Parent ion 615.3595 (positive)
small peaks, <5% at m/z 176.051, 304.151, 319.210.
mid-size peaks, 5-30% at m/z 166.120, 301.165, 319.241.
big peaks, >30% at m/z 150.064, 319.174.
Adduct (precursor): [2M+Na]+. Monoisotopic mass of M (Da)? 296.1848. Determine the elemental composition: C14H24N4O3. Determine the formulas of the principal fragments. 319.174 C14H24N4NaO3+, 166.120 C8H17NNaO+, 150.064 C5H9N3NaO+. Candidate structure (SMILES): COc1cc(NC(=O)NCC2(O)CCC(C)CC2)nn1C. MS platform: Bruker timsTOF Pro 2. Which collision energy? 60 eV. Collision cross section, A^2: 264.4.
